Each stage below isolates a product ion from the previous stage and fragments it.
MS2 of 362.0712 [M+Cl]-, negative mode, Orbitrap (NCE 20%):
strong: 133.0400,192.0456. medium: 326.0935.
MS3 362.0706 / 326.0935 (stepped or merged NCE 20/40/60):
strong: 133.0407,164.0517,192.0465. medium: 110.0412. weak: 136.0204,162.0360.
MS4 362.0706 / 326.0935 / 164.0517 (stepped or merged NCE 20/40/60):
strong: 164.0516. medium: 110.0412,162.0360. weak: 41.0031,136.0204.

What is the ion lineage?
C17H14ClFN3O3-, minus ClH gives C17H13FN3O3-, minus C8H6N2O2 gives C9H7FNO-
Question: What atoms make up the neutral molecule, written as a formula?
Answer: C17H14FN3O3
Question: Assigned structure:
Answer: O=C(CCC(=O)Nc1noc2ccccc12)Nc1ccc(F)cc1
